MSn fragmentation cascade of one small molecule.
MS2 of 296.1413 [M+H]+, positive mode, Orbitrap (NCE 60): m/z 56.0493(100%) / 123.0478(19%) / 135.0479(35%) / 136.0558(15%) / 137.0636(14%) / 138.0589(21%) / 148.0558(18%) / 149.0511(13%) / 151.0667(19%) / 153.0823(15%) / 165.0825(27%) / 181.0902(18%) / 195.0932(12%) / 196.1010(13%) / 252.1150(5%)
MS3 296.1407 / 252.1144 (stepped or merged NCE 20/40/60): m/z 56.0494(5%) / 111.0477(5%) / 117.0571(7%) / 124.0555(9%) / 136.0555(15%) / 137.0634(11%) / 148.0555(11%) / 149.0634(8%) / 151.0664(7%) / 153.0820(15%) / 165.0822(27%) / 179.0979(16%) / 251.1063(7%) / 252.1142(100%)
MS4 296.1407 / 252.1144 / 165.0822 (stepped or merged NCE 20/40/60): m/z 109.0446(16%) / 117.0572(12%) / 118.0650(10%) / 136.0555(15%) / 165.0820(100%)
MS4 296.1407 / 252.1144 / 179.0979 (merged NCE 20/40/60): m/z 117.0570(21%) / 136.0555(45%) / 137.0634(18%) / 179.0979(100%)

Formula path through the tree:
C14H19FN3O3+, minus C2H4O gives C12H15FN3O2+, minus C3H5NO2 gives C9H10FN2+
C14H19FN3O3+, minus C2H4O gives C12H15FN3O2+, minus C2H3NO2 gives C10H12FN2+
1. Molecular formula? C14H18FN3O3
2. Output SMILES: NCC1CN(c2ccc(N3CCOCC3)c(F)c2)C(=O)O1
